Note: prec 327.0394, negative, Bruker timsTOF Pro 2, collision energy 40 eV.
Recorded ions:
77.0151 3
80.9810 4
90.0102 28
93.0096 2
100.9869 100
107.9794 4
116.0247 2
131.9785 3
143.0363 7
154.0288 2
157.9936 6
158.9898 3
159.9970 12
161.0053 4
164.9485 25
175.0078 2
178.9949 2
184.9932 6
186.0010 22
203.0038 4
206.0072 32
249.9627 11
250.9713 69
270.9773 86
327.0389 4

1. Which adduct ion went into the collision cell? [M-H]-
2. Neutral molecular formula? C12H13FN4O2S2
3. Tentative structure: CC(C)(C)n1cc(C#N)c(NS(=O)(=O)c2sccc2F)n1
